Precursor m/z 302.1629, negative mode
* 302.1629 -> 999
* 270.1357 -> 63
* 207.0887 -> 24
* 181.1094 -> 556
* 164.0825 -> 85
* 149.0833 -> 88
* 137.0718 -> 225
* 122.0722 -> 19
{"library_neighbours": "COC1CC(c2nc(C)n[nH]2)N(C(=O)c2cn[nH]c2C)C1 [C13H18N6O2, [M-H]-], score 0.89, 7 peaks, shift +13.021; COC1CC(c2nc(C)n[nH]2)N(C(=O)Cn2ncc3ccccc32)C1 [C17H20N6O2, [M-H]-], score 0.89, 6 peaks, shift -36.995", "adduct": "[M-H]-", "neutral_mass": "303.1695", "candidate_formulas": "C7H23ClFN9O (+1.2 ppm), C15H21N5O2 (+2.1 ppm), C9H23F2N5O4 (-5.4 ppm), C10H21F4N5O (+6.4 ppm); 14 CHNOPSFCl formulas within 10 ppm", "formula": "C15H21N5O2", "fragments": "270.1357 C14H16N5O-, 181.1094 C8H13N4O-, 164.0825 C8H10N3O-, 149.0833 C7H9N4-, 137.0718 C7H9N2O-", "neutral_losses": "CH4O (methanol) to 270.1357", "name": "5-[(2S,4R)-1-(3,5-dimethyl-1H-pyrrole-2-carbonyl)-4-methoxypyrrolidin-2-yl]-3-methyl-1H-1,2,4-triazole", "smiles": "COC1CC(c2nc(C)n[nH]2)N(C(=O)c2[nH]c(C)cc2C)C1", "instrument": "Bruker timsTOF Pro 2", "collision_energy": "20 eV", "ccs": "175.5"}
